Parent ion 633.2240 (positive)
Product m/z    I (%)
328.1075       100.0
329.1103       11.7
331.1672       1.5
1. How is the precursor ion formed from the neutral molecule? [2M+Na]+
2. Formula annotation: C15H16FN3O3
3. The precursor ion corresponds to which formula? C30H32F2N6NaO6+
4. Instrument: Bruker timsTOF Pro 2
5. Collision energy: 20 eV
6. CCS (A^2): 233.1
